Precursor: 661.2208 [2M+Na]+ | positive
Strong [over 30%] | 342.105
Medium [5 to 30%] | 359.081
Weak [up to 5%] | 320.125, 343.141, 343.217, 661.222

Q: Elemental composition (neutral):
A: C16H18FN3OS
Q: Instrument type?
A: Bruker timsTOF Pro 2
Q: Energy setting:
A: 20 eV
Q: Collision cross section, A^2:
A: 229.3
